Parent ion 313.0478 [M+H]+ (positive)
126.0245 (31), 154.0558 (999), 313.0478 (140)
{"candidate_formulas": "C13H13FN2O2S2 (+0.9 ppm), C8H16F3O5PS (-0.9 ppm), C13H13O7P (+2.0 ppm); 46 CHNOPSFCl formulas within 5 ppm", "formula": "C13H13FN2O2S2", "precursor_ion": "C13H14FN2O2S2+", "fragments": "154.0558 C7H10N2S+; 126.0245 C5H6N2S+", "smiles": "O=S(=O)(Nc1nc2c(s1)CCCC2)c1ccc(F)cc1", "instrument": "Orbitrap ID-X", "collision_energy": "NCE 30"}
